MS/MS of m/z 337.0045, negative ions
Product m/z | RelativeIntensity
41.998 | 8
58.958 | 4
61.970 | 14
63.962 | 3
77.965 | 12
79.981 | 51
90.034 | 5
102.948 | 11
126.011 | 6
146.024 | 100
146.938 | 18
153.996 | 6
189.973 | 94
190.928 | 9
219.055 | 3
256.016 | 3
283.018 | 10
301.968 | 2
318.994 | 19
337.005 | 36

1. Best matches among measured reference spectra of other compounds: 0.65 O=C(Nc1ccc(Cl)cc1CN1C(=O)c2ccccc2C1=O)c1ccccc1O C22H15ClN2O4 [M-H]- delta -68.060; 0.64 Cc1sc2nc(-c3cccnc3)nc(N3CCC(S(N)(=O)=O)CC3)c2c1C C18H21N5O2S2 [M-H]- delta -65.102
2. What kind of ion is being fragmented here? [M-H]-
3. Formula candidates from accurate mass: C12H7FN4O5S (-1.0 ppm), C10H10O13 (-1.1 ppm), C14H11ClN2O4S (-3.0 ppm); 64 CHNOPSFCl formulas within 5 ppm
4. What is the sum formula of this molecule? C14H11ClN2O4S
5. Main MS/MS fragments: 189.973 C6H5ClNO2S-; 146.024 C8H4NO2-; 79.981 H2NO2S-
6. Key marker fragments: 41.998 = cyanate
7. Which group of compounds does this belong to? Isoindolines
8. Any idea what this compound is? chlorthalidone
9. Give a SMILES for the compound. NS(=O)(=O)c1cc(C2(O)NC(=O)c3ccccc32)ccc1Cl
10. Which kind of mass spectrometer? Orbitrap ID-X
11. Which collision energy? stepped or merged NCE 20/30/60
